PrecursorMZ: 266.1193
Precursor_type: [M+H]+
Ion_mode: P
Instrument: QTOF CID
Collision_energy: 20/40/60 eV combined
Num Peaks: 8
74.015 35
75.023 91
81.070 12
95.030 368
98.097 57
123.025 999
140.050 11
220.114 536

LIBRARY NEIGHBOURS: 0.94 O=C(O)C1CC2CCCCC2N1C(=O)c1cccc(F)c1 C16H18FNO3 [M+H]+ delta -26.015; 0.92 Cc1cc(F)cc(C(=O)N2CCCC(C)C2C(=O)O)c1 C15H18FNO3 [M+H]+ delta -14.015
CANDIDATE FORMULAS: C14H16FNO3 (+2.3 ppm), C11H21Cl2N3 (+2.9 ppm), C9H20ClN5S (-2.9 ppm), C17H15NO2 (+6.6 ppm), C7H13F2N7O2 (+8.1 ppm); 17 CHNOPSFCl formulas within 10 ppm
FORMULA: C14H16FNO3
FRAGMENTS: 220.114 C13H15FNO+, 123.025 C7H4FO+, 95.030 C6H4F+
SMILES: O=C(NC1(C(=O)O)CCCCC1)c1ccccc1F
